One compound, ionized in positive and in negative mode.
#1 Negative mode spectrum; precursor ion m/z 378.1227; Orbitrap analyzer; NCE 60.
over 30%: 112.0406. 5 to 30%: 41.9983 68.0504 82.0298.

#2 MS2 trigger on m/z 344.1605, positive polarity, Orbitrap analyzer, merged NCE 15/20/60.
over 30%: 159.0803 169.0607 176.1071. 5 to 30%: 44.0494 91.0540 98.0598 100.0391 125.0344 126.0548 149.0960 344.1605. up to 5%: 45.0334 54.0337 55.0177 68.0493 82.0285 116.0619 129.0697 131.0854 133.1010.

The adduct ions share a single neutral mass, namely 343.1533 from 378.1227 as [M+Cl]-, 343.1532 from 344.1605 as [M+H]+.
formula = C18H21N3O4
fragments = from the [M+Cl]- precursor, 41.9983 CNO-
smiles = O=C(NCc1cn(CCO)c(=O)[nH]c1=O)c1ccc2c(c1)CCCC2
